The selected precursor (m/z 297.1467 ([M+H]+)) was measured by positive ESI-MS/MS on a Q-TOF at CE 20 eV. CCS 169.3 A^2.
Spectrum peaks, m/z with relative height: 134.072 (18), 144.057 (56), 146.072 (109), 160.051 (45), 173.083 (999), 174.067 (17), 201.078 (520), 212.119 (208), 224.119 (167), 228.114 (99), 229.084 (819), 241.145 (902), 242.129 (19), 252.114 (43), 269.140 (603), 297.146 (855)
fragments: 229.084 C10H9N6O+, 228.114 C13H14N3O+, 212.119 C13H14N3+, 146.072 C8H8N3+, 144.057 C8H6N3+
formula: C15H16N6O
groups: amide; benzene ring; imidazole
smiles: O=C(Nc1nc2ccccc2n1C1CCCC1)c1c[nH]nn1
